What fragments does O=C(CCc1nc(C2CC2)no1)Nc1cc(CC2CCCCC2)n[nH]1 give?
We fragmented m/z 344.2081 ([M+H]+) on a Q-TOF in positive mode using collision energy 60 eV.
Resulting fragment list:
81.0445 (33, C4H5N2+), 82.0291 (42, C4H4NO+), 83.0604 (202, C4H7N2+), 84.0559 (556, C3H6N3+), 92.0499 (67, C6H6N+), 95.0600 (32, C5H7N2+), 96.0558 (133, C4H6N3+), 97.0637 (304), 97.1014 (25, C7H13+), 109.0400 (45, C5H5N2O+), 120.0557 (61, C6H6N3+), 133.0640 (229), 180.1500 (987, C10H18N3+), 190.1339 (113, C11H16N3+), 192.1488 (28, C11H18N3+), 216.1499 (999, C13H18N3+)
